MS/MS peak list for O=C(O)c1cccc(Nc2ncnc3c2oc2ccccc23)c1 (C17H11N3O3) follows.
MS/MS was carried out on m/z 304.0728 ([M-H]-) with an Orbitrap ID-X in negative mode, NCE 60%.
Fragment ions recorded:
strong (>30%): 184.0502 [C10H6N3O-]
medium (5-30%): 65.9978 118.0289 [C7H4NO-] 141.0448 [C9H5N2-] 155.0477 183.0424 [C10H5N3O-] 260.0810 [C16H10N3O-]
weak (<5%): 142.0286 166.0398 [C10H4N3-]
